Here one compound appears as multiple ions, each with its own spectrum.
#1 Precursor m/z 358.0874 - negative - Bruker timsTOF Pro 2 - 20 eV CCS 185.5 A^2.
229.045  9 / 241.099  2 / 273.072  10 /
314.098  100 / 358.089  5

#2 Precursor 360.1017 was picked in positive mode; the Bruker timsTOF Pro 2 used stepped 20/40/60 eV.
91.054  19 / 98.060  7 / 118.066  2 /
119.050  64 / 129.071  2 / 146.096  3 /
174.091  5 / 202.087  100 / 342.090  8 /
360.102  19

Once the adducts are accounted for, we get 359.0947 from 358.0874 as [M-H]-, 359.0944 from 360.1017 as [M+H]+.
Question: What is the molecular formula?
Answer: C17H17N3O4S
Question: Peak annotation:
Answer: from the [M+H]+ precursor, 342.090 C17H16N3O3S+; 202.087 C12H12NO2+; 119.050 C8H7O+; 98.060 C5H8NO+; 91.054 C7H7+
Question: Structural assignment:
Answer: O=C(NCc1nc(C(=O)O)cs1)c1cccc(CN2CCCC2=O)c1
